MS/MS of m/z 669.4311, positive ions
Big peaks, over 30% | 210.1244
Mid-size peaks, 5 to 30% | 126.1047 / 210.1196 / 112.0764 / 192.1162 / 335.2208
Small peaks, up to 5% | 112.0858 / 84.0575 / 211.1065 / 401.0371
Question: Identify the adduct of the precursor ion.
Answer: [2M+H]+
Question: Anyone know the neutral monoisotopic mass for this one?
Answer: 334.2117
Question: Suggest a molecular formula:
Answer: C16H26N6O2
Question: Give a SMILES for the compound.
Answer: CCCn1c(C)nnc1CN1CCCC(O)(Cc2nc(C)no2)C1
Question: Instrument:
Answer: Bruker timsTOF Pro 2
Question: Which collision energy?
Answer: 60 eV
Question: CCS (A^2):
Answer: 249.6
